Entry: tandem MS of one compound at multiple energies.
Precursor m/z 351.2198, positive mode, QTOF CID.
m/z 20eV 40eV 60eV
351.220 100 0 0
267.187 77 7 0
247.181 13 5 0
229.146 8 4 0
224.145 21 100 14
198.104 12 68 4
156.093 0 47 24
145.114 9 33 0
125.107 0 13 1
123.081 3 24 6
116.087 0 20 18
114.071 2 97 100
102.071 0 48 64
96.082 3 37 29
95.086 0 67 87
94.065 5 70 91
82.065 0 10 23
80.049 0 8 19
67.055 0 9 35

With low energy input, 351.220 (C18H28FN4O2+) is the prominent product ion; with high energy input, 114.071 (C6H9FN+) is.
{"adduct": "[M+H]+", "formula": "C18H27FN4O2", "smiles": "Cc1nc(CN2CC(F)CC2CN(C)C(=O)CC2=CCCCC2)no1"}
